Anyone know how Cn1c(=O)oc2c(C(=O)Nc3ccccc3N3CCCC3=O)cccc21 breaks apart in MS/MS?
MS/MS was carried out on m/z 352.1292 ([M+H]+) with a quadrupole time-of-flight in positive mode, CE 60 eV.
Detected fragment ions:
- S above 30% of base peak: 120.045 [C7H6NO+], 176.035 [C9H6NO3+]
- M 5-30%: 92.050 [C6H6N+], 148.040 [C8H6NO2+], 159.092 [C10H11N2+], 93.034, 65.039
- W below 5%: 131.061 [C8H7N2+], 161.012 [C8H3NO3+]
